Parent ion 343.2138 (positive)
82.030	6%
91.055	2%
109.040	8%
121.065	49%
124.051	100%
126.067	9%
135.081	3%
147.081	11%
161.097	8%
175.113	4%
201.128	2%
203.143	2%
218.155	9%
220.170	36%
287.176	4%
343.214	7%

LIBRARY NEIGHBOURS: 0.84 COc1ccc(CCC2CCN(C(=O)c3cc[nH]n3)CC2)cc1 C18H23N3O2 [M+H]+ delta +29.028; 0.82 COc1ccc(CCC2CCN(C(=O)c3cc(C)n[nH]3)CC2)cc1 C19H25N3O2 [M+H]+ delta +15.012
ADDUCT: [M+H]+
FORMULA: C19H26N4O2
SMILES: C(CC1CCN(C(=O)c2cnn(C)c2N)CC1)c1ccc(OC)cc1
INSTRUMENT: Bruker timsTOF Pro 2
COLLISION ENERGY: 40 eV
CCS: 175.9
